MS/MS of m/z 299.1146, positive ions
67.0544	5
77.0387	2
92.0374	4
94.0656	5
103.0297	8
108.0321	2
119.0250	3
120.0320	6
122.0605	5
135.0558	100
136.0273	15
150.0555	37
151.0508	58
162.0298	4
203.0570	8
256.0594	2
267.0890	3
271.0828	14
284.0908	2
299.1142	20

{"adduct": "[M+H]+", "formula": "C15H14N4O3", "fragments": "271.0828 C13H11N4O3+; 122.0605 C7H8NO+; 94.0656 C6H8N+", "neutral_losses": "C2H4 (ethylene) to 271.0828", "smiles": "COc1ccc(-c2noc(-c3noc4c3CCCC4)n2)cn1", "name": "3-[3-(6-methoxypyridin-3-yl)-1,2,4-oxadiazol-5-yl]-4,5,6,7-tetrahydro-1,2-benzoxazole", "instrument": "Bruker timsTOF Pro 2", "collision_energy": "40 eV", "ccs": "174.2"}
